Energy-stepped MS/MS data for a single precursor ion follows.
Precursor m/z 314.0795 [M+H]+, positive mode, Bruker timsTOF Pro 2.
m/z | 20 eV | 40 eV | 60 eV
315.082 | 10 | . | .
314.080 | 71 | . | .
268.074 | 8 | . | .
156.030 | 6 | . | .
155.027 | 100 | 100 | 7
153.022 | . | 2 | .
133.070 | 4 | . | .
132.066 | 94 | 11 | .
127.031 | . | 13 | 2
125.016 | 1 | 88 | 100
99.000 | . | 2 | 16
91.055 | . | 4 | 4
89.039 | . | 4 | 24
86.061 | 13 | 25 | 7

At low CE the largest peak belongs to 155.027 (C8H8ClO+); by high CE, 125.016 (C7H6Cl+) is largest.
{"fragments": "155.027 C8H8ClO+; 132.066 C5H10NO3+; 127.031 C7H8Cl+; 125.016 C7H6Cl+; 99.000 C5H4Cl+; 89.039 C7H5+; 86.061 C4H8NO+", "formula": "C14H16ClNO5", "smiles": "COc1ccc(Cl)cc1CC(=O)N1CCOC(C(=O)O)C1", "name": "4-[2-(5-chloro-2-methoxyphenyl)acetyl]morpholine-2-carboxylic acid"}
